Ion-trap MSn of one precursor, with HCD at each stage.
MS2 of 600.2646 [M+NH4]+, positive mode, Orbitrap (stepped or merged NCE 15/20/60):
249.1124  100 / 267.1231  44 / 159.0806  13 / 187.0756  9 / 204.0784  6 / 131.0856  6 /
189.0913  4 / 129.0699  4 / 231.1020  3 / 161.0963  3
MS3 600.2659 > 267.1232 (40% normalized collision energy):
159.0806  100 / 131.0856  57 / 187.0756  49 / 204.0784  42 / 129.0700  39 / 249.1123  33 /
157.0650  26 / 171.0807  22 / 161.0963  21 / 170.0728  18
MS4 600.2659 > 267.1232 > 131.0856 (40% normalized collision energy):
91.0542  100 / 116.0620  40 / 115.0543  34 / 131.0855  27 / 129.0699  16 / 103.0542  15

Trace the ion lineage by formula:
C28H42NO13+ -(C14H23NO8)-> C14H19O5+
Question: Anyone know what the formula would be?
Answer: C28H38O13
Question: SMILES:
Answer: COc1cc(C2c3cc(OC)c(OC4OC(CO)C(O)C(O)C4O)c(OC)c3CC(CO)C2CO)cc(OC)c1O
